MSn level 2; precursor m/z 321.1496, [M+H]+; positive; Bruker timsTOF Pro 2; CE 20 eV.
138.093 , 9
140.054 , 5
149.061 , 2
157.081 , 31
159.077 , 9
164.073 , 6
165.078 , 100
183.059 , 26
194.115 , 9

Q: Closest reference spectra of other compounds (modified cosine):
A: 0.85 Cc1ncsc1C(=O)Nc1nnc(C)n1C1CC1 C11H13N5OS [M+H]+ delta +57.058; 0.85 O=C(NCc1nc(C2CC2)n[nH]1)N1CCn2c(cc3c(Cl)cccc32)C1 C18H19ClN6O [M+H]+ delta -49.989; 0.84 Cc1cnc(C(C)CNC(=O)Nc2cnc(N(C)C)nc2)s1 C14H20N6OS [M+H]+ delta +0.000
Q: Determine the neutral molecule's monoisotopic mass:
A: 320.1419
Q: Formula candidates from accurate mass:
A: C14H20N6OS (+1.2 ppm), C9H20F4N6S (+5.3 ppm), C16H26F2S2 (-6.5 ppm); 40 CHNOPSFCl formulas within 10 ppm
Q: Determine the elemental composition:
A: C14H20N6OS
Q: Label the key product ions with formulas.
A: 183.059 C8H11N2OS+, 165.078 C7H9N4O+, 157.081 C7H13N2S+, 140.054 C7H10NS+
Q: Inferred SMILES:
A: Cc1csc(C(C)CNC(=O)Nc2cnc(N(C)C)nc2)n1
Q: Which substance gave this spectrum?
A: 1-[2-(dimethylamino)pyrimidin-5-yl]-3-[2-(4-methyl-1,3-thiazol-2-yl)propyl]urea
